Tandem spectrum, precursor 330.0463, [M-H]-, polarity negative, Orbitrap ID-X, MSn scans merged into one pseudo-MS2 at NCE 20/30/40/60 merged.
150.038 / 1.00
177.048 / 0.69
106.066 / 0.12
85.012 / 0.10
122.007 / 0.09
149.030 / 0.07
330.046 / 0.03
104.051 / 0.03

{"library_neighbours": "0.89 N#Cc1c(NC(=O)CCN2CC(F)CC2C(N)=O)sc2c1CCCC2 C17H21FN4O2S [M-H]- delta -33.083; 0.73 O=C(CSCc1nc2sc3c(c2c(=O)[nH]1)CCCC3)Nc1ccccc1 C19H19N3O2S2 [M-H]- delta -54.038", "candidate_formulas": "C17H9N5OS (+2.4 ppm), C22H6FN3 (-3.0 ppm), C16H14ClN3OS (-3.1 ppm); 42 CHNOPSFCl formulas within 5 ppm", "formula": "C16H14ClN3OS", "fragments": "150.038 C8H8NS-, 149.030 C8H7NS-, 122.007 C6H4NS-", "smiles": "N#Cc1c(NC(=O)Nc2cccc(Cl)c2)sc2c1CCCC2"}
